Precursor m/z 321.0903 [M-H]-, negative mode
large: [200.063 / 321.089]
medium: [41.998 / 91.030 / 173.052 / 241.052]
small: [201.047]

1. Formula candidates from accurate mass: C16H19FN2S2 (+0.6 ppm), C16H11FN6O (-0.8 ppm), C14H21F2O2PS (+2.4 ppm), C13H12F2N6O2 (-4.4 ppm); 34 CHNOPSFCl formulas within 5 ppm
2. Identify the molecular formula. C16H11FN6O
3. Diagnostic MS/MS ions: 41.998 = cyanate
4. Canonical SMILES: O=C(NNc1nc2cc(F)ccc2n2cccc12)c1cnccn1
5. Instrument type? Orbitrap ID-X, MSn scans merged into one pseudo-MS2
6. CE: stepped or merged NCE 20/40/45/60
